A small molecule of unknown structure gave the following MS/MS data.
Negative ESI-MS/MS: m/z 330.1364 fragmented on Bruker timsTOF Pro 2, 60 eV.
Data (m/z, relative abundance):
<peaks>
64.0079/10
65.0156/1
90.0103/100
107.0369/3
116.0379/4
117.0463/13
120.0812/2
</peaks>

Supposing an [M-H]- ion, M works out to 330.1364 + 1.0073 = 331.1437 Da.
Formula: C19H17N5O, +1.1 ppm, RDBE 14 (one of 44 candidates at 10 ppm).
Key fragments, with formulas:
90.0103 C4N3-, loss of C15H16N2O
64.0079 C3N2-, loss of C16H16N3O
Q: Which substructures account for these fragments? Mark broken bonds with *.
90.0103 *c1c(C#N)cnn1*
Thus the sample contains 4-(5-amino-4-cyano-1H-pyrazol-1-yl)-N-(3,5-dimethylphenyl)benzamide (C19H17N5O), drawn as n1(-c2ccc(C(=O)Nc3cc(C)cc(C)c3)cc2)ncc(C#N)c1N.
